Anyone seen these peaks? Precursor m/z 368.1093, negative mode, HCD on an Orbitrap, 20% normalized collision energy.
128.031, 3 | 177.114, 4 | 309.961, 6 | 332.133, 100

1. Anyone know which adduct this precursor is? [M+Cl]-
2. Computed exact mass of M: 333.1401
3. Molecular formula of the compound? C16H17F2N5O
4. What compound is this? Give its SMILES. Cc1ccc(N2CCN(C(=O)Nc3cc(F)cc(F)c3)CC2)nn1
